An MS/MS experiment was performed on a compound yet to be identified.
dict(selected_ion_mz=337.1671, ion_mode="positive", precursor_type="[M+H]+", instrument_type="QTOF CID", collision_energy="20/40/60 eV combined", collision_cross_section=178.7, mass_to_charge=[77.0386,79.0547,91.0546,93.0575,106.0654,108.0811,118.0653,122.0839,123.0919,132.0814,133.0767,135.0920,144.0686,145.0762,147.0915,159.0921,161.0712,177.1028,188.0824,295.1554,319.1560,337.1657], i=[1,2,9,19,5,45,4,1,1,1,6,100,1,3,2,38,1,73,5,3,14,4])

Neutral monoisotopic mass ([M+H]+): 337.1671 - 1.0073 = 336.1598 Da
Formula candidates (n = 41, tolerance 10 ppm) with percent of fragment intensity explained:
C19H20N4O2 +3.6 ppm, 99%
C9H18F2N10O2 +4.8 ppm, 99%
C12H17FN10O +8.2 ppm, 96%
Tie-break: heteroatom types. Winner C19H20N4O2 (+3.6 ppm, RDBE 12); runner-up C9H18F2N10O2 needs more element kinds.
Product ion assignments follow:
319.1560 C19H19N4O+, loss of water (H2O)
188.0824 C10H10N3O+, loss of C9H11NO
177.1028 C10H13N2O+, loss of C9H8N2O
159.0921 C10H11N2+, loss of C9H10N2O2
135.0920 C8H11N2+, loss of C11H10N2O2
133.0767 C8H9N2+, loss of C11H12N2O2
108.0811 C7H10N+, loss of C12H11N3O2
106.0654 C7H8N+, loss of C12H13N3O2
91.0546 C7H7+, loss of C12H14N4O2
Parts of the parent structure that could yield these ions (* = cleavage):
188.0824 *NCc1nc(-c2cccc(C)c2)no1
177.1028 *CNc1cc(C)ccc1NC(C)=O
135.0920 *CNc1cc(C)ccc1N*
133.0767 *CNc1cc(C)ccc1N*
The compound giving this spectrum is N-[4-methyl-2-({[3-(3-methylphenyl)-1,2,4-oxadiazol-5-yl]methyl}amino)phenyl]acetamide, C19H20N4O2, SMILES CC(=O)Nc1ccc(C)cc1NCc1nc(-c2cccc(C)c2)no1.
